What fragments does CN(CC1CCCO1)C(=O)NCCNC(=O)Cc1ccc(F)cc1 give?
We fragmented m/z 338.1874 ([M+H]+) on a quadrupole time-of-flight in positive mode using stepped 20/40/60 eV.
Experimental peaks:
mz 83.049 intensity 7
mz 85.065 intensity 11
mz 87.056 intensity 30
mz 98.097 intensity 6
mz 109.045 intensity 23
mz 114.092 intensity 12
mz 116.107 intensity 100
mz 142.087 intensity 14
mz 223.088 intensity 9
mz 338.188 intensity 21
